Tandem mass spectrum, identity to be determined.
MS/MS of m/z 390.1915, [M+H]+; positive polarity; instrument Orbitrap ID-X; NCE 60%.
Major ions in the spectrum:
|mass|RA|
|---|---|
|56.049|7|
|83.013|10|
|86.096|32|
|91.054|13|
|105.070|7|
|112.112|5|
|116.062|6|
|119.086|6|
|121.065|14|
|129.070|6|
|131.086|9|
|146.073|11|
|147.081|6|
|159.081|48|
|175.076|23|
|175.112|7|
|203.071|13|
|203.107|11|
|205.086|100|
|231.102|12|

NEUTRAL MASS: 389.1838
PRECURSOR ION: C21H28NO6+
FRAGMENTS: 231.102 C14H15O3+, 205.086 C12H13O3+, 203.071 C12H11O3+, 175.076 C11H11O2+, 159.081 C11H11O+, 146.073 C10H10O+, 121.065 C8H9O+, 86.096 C5H12N+
FORMULA: C21H27NO6
GROUPS: carboxylic acid; amide; benzene ring
SMILES: CCc1cc(=O)oc2c(C)c(OC(C)C(=O)NC(CC(C)C)C(=O)O)ccc12
NAME: EiM07-16861
